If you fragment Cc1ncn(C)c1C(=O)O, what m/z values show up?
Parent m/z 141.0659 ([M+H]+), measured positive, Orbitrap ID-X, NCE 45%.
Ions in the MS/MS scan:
(56.050, 100) (141.066, 96) (97.076, 71) (42.034, 32) (82.029, 29) (95.061, 27) (54.034, 25) (70.065, 24) (127.051, 19) (123.056, 13) (68.050, 9) (109.040, 9)
